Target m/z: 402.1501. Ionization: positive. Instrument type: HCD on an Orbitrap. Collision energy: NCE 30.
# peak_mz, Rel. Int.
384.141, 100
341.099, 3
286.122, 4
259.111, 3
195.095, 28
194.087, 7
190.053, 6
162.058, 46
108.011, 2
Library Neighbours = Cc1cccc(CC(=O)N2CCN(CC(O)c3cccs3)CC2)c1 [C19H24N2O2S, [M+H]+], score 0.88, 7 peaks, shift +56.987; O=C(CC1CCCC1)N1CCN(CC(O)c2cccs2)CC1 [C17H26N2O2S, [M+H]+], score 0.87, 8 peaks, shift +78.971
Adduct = [M+H]+
Neutral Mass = 401.1443
Candidate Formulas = C15H29FNO6PS (-2.2 ppm), C17H27N3O4S2 (-3.7 ppm), C11H25FN7O4PS (+4.5 ppm); 62 CHNOPSFCl formulas within 5 ppm
Formula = C17H27N3O4S2
Precursor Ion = C17H28N3O4S2+
Fragments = 384.141 C17H26N3O3S2+; 195.095 C10H15N2S+; 162.058 C6H12NO2S+
Neutral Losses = H2O (water) to 384.141
Smiles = CS(=O)(=O)N1CCC(C(=O)N2CCN(CC(O)c3cccs3)CC2)CC1
